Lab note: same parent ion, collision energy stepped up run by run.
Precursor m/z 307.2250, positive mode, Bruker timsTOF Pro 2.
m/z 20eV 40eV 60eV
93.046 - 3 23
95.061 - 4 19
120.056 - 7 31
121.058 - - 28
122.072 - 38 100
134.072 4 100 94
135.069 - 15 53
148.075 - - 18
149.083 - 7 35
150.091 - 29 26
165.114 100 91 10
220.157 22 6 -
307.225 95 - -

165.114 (C8H13N4+) is most intense at low collision energy but is overtaken by 122.072 (C6H8N3+) at high collision energy.
ADDUCT	[M+H]+
FRAGMENTS	220.157 C11H18N5+; 165.114 C8H13N4+; 150.091 C9H12NO+; 149.083 C7H9N4+; 135.069 C6H7N4+; 134.072 C7H8N3+; 122.072 C6H8N3+; 120.056 C6H6N3+
FORMULA	C15H26N6O
SMILES	CN(C)c1nccnc1N1CCN(CC(=O)NC(C)C)CC1
